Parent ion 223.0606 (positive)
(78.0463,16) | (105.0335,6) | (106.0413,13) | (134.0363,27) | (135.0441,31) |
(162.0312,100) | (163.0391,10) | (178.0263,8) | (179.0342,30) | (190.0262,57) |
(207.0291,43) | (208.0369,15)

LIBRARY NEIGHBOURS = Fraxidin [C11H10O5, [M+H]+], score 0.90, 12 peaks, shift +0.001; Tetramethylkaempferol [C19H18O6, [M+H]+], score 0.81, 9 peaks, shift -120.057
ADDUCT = [M+H]+
CANDIDATE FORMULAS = C12H14S2 (-1.7 ppm), C11H10O5 (+2.3 ppm), C8H11FO6 (-2.9 ppm), C12H6N4O (-3.8 ppm); 6 CHNOPSFCl formulas within 5 ppm
FORMULA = C11H10O5
FRAGMENTS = 207.0291 C10H7O5+; 190.0262 C10H6O4+; 162.0312 C9H6O3+
CLASS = Hydroxycoumarins
NP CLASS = Shikimates and Phenylpropanoids / Coumarins / Simple coumarins
GROUPS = phenol; methoxy; benzene ring
SMILES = COc1cc2ccc(=O)oc2c(OC)c1O
NAME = Isofraxidin
INSTRUMENT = Orbitrap ID-X
COLLISION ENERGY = 45% (normalized)
